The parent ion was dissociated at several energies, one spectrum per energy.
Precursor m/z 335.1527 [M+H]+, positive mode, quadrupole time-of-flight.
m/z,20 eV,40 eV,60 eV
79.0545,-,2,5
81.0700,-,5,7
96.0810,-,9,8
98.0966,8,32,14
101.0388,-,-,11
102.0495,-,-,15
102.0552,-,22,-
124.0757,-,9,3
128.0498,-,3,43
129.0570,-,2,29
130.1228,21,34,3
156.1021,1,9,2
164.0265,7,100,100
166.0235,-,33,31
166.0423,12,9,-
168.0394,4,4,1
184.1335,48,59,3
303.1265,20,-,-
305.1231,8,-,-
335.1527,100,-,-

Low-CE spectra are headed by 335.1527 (C18H24ClN2O2+); high-CE spectra are headed by 164.0265 (C9H7ClN+).
State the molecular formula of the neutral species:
C18H23ClN2O2
Best-matching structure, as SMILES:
COCC1CCCN(C(=O)CCn2ccc3cc(Cl)ccc32)C1
Which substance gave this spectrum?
3-(5-chloro-1H-indol-1-yl)-1-[3-(methoxymethyl)piperidin-1-yl]propan-1-one
